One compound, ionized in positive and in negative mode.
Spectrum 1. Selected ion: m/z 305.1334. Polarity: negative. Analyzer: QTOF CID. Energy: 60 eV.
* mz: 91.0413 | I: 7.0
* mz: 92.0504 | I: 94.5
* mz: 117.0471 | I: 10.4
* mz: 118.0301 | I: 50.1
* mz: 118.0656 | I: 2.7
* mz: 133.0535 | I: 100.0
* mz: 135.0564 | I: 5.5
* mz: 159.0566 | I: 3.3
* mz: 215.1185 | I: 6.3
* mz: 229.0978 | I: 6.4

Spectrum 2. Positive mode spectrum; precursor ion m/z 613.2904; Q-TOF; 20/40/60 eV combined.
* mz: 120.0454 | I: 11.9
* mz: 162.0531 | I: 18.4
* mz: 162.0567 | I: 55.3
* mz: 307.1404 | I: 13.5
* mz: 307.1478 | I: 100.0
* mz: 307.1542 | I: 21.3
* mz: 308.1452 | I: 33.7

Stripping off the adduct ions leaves 306.1407 from 305.1334 as [M-H]-, 306.1416 from 613.2904 as [2M+H]+.
- Which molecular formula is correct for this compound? C16H22N2O2S
- Major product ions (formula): from the [2M+H]+ precursor, 307.1478 C16H23N2O2S+, 162.0531 C9H8NO2+, 120.0454 C7H6NO+
- Suggested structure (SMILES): CSC1CCCCC1NC(=O)c1ccc(NC(C)=O)cc1
